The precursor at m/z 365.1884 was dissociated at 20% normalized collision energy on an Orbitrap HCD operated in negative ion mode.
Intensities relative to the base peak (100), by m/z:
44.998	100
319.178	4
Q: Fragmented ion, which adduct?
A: [M+HCOO]-
Q: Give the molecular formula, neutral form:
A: C18H25FN2O2
Q: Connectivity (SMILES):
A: CC1(C)CC(NC(=O)NCC2(c3ccc(F)cc3)CC2)CCO1
